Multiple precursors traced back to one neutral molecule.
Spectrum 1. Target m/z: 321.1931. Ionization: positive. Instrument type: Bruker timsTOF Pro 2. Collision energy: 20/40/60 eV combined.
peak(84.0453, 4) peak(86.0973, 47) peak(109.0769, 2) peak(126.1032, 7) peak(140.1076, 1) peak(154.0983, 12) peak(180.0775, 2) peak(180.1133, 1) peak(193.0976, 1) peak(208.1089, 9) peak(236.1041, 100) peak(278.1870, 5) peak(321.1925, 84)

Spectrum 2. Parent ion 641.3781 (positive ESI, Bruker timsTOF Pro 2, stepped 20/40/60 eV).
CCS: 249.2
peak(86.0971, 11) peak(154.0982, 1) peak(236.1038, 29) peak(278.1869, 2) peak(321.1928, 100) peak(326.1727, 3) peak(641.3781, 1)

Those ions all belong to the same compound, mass 320.1858 from 321.1931 as [M+H]+; 320.1854 from 641.3781 as [2M+H]+.
formula	C16H24N4O3
fragments	from the [M+H]+ precursor, 236.1041 C11H14N3O3+; 208.1089 C10H14N3O2+; 154.0983 C7H12N3O+; 126.1032 C6H12N3+; 86.0973 C5H12N+
name	1-(2-methylpropyl)-4-[3-(1,2,4-oxadiazol-3-yl)piperidine-1-carbonyl]pyrrolidin-2-one
smiles	CC(C)CN1CC(C(=O)N2CCCC(c3ncon3)C2)CC1=O
